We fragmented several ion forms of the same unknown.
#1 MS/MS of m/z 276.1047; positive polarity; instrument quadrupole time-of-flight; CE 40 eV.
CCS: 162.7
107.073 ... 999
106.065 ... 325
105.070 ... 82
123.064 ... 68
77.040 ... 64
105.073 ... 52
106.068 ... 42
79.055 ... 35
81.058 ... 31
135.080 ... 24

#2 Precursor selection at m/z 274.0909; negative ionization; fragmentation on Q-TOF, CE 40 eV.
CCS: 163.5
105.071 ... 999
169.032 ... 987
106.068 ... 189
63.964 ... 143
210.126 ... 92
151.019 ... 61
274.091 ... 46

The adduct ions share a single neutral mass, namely 275.0974 from 276.1047 as [M+H]+; 275.0982 from 274.0909 as [M-H]-.
Q: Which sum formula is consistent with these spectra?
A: C15H17NO2S
Q: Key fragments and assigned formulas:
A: from the [M+H]+ precursor, 107.073 C7H9N+, 106.065 C7H8N+, 105.070 C8H9+, 79.055 C6H7+, 77.040 C6H5+
Q: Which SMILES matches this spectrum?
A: Cc1ccc(S(=O)(=O)Nc2ccccc2C)c(C)c1
